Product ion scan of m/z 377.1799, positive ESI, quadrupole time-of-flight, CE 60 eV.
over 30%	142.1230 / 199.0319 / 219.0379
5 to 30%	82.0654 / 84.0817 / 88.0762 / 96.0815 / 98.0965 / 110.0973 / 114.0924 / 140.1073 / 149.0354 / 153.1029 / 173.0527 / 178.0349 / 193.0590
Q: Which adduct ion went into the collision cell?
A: [M+H]+
Q: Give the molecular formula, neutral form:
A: C16H23F3N4O3
Q: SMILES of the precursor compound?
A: COCCN1CCC(NC(=O)Nc2cnc(C(F)(F)F)cc2OC)CC1
